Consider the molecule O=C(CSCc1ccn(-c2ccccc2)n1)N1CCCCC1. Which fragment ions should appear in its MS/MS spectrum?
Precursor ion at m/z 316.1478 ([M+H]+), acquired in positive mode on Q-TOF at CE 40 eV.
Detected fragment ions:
Large (> 30 %):
157.077
Medium (5–30 %):
130.066 / 117.058
Small (≤ 5 %):
116.050
CCS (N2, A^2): 173.8
